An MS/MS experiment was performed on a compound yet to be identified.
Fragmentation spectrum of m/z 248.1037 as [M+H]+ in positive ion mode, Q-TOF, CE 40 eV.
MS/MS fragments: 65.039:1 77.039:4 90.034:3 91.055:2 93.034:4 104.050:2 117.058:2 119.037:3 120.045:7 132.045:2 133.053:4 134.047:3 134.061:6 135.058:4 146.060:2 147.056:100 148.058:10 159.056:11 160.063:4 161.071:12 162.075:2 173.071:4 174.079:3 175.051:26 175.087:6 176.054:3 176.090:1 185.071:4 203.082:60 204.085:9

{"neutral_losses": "CH3NO (formamide (or NH3 + CO)) to 203.082", "diagnostic_ions": "77.039 = phenyl", "formula": "C12H13N3O3", "rdbe": "8", "smiles": "NC(=O)C1CN(c2nc3ccccc3o2)CCO1"}
